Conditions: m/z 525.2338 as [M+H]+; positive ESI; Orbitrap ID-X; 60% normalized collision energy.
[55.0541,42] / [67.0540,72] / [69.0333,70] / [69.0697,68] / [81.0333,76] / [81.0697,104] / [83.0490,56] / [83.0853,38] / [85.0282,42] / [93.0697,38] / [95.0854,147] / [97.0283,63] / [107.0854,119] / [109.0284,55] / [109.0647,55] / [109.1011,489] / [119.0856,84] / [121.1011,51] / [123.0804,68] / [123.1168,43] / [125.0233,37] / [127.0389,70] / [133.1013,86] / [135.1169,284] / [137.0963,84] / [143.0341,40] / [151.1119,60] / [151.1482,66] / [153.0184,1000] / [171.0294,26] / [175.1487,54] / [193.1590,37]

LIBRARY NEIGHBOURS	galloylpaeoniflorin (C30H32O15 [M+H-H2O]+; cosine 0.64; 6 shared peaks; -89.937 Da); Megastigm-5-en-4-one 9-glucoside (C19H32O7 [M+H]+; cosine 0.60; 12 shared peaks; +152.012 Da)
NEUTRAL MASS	524.2258
CANDIDATE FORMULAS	C28H39ClFO4P (+1.3 ppm), C26H36O11 (+1.5 ppm), C16H38Cl2N8O7 (+4.7 ppm); 181 CHNOPSFCl formulas within 5 ppm
FORMULA	C26H36O11
FRAGMENTS	153.0184 C7H5O4+; 135.1169 C10H15+; 109.1011 C8H13+
CLASS	Fatty Acyls / Fatty acyl glycosides
SMILES	CC1=CC(=O)CC(C)(C)C1CCC(C)OC1OC(COC(=O)c2cc(O)c(O)c(O)c2)C(O)C(O)C1O
